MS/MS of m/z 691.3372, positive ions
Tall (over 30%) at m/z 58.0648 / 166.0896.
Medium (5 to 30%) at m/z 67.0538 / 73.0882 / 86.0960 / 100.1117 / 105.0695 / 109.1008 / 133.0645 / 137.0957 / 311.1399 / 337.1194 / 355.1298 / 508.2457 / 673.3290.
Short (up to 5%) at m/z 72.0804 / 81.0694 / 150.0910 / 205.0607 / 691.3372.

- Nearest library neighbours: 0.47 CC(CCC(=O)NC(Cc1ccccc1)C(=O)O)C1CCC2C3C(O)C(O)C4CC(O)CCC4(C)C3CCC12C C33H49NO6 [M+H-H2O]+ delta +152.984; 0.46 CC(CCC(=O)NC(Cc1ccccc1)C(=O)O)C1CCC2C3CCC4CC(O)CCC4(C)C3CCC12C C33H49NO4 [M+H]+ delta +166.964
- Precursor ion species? [M+H]+
- Neutral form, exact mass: 690.3299
- What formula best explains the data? C34H50N4O9S
- Key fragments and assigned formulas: 166.0896 C6H16NO2S+, 67.0538 C5H7+, 58.0648 C3H8N+
- What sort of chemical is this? Phenylpropanoids and polyketides / Macrolide lactams
- Structural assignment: CCN(CC)CCS(=O)(=O)C1CCN2C(=O)c3coc(n3)CC(=O)CC(O)C=C(C)C=CCNC(=O)C=CC(C)C(C(C)C)OC(=O)C12
- Structure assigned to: Dalfopristin
- Which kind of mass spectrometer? Orbitrap ID-X
- CE: NCE 20/30/60 merged
